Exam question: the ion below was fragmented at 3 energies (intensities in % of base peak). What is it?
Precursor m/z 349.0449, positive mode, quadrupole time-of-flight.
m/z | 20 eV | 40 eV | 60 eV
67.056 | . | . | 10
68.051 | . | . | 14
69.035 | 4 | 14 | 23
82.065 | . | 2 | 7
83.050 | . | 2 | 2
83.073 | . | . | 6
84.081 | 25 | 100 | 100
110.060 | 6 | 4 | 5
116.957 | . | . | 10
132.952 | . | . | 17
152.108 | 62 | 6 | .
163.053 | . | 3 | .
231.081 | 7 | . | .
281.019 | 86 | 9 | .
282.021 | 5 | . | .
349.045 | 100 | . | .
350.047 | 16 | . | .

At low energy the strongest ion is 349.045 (C13H18ClN2O3S2+), but at high energy 84.081 (C5H10N+) outgrows it.
{"adduct": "[M+H]+", "fragments": "281.019 C9H14ClN2O2S2+, 152.108 C9H14NO+, 84.081 C5H10N+, 69.035 C4H5O+, 68.051 C4H6N+", "formula": "C13H17ClN2O3S2", "smiles": "O=C(C1CC1)N1CCC(NS(=O)(=O)c2sccc2Cl)CC1"}
